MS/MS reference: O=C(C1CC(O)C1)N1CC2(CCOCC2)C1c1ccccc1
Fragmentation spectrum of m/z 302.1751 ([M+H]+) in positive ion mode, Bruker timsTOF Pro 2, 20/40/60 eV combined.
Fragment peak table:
[81.034, 4%] C5H5O+
[91.055, 10%] C7H7+
[98.061, 3%] C5H8NO+
[99.045, 7%] C5H7O2+
[110.061, 33%] C6H8NO+
[115.055, 4%] C9H7+
[116.072, 5%] C5H10NO2+
[117.071, 6%] C9H9+
[128.070, 42%] C6H10NO2+
[141.071, 9%] C11H9+
[143.086, 9%] C11H11+
[154.078, 4%] C12H10+
[169.102, 11%] C13H13+
[186.128, 4%] C13H16N+
[187.113, 7%] C13H15O+
[204.139, 10%] C13H18NO+
[284.165, 9%] C18H22NO2+
[302.175, 100%] C18H24NO3+
Ion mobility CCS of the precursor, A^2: 172.4
